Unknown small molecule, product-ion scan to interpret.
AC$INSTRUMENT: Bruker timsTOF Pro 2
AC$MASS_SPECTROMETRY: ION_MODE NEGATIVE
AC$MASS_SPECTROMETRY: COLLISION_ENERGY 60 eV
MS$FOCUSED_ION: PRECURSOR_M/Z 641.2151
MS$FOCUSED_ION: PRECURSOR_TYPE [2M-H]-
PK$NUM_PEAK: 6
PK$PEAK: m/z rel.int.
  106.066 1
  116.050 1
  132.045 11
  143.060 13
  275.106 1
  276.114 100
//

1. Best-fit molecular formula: C18H15N3O3
2. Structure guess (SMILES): O=C(O)Cc1cccc(NC(=O)c2ccc(-n3ccnc3)cc2)c1
